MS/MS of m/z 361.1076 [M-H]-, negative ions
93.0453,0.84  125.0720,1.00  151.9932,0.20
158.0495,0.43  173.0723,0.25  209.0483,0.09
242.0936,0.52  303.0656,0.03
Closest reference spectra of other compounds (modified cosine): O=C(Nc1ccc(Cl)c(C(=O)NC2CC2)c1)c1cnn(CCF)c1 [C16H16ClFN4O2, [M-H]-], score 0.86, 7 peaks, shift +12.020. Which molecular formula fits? C17H19ClN4O3. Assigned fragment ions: 242.0936 C13H12N3O2-, 209.0483 C10H10ClN2O-, 173.0723 C10H9N2O-, 125.0720 C6H9N2O-, 93.0453 C5H5N2-. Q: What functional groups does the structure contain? amide, methoxy, benzene ring, pyrazole, aryl chloride. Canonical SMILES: c1(NC(=O)c2cnn(CCOC)c2)ccc(Cl)c(C(=O)NC2CC2)c1. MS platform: Bruker timsTOF Pro 2. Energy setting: 40 eV. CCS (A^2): 198.9.
